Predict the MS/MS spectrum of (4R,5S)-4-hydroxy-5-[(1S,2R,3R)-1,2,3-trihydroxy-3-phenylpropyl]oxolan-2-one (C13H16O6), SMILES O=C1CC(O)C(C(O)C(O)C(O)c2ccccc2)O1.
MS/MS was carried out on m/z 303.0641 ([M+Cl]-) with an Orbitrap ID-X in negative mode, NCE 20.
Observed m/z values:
mass/charge,rel_int
303.063,5
267.087,5
249.076,2
165.056,12
125.024,71
83.014,11
81.034,3
59.013,100
